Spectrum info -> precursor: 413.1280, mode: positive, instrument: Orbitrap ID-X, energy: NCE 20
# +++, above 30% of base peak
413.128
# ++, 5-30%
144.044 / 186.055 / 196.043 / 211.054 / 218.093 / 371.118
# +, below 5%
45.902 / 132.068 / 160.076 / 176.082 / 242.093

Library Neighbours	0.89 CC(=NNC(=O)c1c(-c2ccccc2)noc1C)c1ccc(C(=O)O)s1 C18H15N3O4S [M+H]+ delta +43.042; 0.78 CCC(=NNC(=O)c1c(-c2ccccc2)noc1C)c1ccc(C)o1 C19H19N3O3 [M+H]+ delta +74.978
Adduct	[M+H]+
Neutral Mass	412.1205
Formula	C20H20N4O4S
Fragments	371.118 C18H19N4O3S+, 211.054 C9H11N2O2S+, 196.043 C9H10NO2S+, 186.055 C11H8NO2+, 144.044 C9H6NO+
Smiles	CC(=NNC(=O)c1c(-c2ccccc2)noc1C)c1ccc(NS(C)(=O)=O)cc1
